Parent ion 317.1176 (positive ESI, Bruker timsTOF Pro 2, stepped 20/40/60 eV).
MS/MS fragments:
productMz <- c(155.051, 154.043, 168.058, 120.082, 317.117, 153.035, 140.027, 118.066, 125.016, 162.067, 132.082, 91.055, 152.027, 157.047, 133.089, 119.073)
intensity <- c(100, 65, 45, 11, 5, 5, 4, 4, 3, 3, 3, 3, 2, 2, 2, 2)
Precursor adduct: [M+H]+. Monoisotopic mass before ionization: 316.1091. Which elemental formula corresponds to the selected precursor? C16H18ClN4O+. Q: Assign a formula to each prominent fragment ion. 168.058 C9H11ClN+; 154.043 C8H9ClN+; 120.082 C8H10N+. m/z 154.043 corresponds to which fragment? C8H9ClN+. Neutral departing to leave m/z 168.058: C7H7N3O. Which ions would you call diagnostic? 125.016 = chlorobenzyl. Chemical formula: C16H17ClN4O. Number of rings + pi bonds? 10. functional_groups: aniline nitrogen, benzene ring, pyrazole, aryl chloride. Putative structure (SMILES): n1cc(-c2cc(CN(C)c3ccc(C)c(Cl)c3)on2)cn1C.
